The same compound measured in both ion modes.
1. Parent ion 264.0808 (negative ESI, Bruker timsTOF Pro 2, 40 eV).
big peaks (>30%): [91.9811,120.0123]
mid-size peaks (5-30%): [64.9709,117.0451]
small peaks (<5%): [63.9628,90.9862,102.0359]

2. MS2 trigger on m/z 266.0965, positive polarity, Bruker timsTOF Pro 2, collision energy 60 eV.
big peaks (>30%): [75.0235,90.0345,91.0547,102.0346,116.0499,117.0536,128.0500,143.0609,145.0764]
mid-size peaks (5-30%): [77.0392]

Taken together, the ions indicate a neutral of 265.0881 from 264.0808 as [M-H]-, 265.0892 from 266.0965 as [M+H]+.
formula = C12H15N3O2S
fragments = from the [M+H]+ precursor, 143.0609 C9H7N2+, 116.0499 C8H6N+, 102.0346 C7H4N+, 91.0547 C7H7+, 90.0345 C6H4N+
smiles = N#Cc1ccc(NCCN2CCCS2(=O)=O)cc1
